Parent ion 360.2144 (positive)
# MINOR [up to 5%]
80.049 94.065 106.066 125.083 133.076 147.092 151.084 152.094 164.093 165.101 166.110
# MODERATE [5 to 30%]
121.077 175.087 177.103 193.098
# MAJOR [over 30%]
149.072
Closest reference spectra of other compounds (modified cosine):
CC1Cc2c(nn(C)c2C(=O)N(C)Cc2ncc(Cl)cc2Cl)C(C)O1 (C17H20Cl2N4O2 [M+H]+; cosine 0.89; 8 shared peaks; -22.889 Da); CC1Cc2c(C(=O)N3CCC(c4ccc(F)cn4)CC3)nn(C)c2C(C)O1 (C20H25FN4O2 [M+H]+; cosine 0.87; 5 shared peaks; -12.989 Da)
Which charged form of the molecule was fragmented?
[M+H]+
Determine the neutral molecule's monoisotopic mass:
359.2070
Candidate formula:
C17H25N7O2
Can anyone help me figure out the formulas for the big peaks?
193.098 C10H13N2O2+; 177.103 C10H13N2O+; 175.087 C10H11N2O+; 149.072 C8H9N2O+; 121.077 C7H9N2+
Structure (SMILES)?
Cc1n[nH]c(N2CCN(C(=O)c3c4c(nn3C)C(C)OC(C)C4)CC2)n1
Which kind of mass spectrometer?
Bruker timsTOF Pro 2
Energy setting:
40 eV
Collision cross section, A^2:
194.8
